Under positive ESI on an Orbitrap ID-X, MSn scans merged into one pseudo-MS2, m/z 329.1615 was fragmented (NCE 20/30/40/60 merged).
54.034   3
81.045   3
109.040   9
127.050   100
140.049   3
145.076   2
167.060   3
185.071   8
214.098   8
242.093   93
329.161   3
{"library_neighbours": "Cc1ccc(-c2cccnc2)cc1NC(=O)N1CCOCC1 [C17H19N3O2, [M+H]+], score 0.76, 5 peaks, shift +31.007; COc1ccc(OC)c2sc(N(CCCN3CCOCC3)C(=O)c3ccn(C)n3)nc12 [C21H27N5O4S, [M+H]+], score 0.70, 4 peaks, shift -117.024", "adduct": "[M+H]+", "neutral_mass": "328.1535", "candidate_formulas": "C10H26ClN6O2P (-0.4 ppm), C17H20N4O3 (+2.1 ppm), C9H24N6O5S (+4.1 ppm), C13H28O7S (-4.1 ppm), C12H21ClN8O (+4.7 ppm); 21 CHNOPSFCl formulas within 5 ppm", "formula": "C17H20N4O3", "precursor_ion": "C17H21N4O3+", "neutral_losses": "C4H9NO (morpholine) to 242.093", "rdbe": "10", "groups": "amide, benzene ring, morpholine, imidazole", "smiles": "Cc1ccc(NC(=O)c2cn(C)cn2)cc1C(=O)N1CCOCC1"}
